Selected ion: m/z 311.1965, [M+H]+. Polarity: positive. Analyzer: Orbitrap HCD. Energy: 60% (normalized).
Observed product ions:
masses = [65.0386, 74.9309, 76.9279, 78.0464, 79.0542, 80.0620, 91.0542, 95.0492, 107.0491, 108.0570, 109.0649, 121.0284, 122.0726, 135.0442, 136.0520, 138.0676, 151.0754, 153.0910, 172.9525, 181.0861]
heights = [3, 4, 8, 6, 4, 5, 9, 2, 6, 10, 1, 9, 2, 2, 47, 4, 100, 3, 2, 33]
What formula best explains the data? C16H26N2O4
Which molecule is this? 2-(morpholin-4-yl)-N-(2,4,5-trimethoxybenzyl)ethanamine
Please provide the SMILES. COc1cc(OC)c(OC)cc1CNCCN1CCOCC1
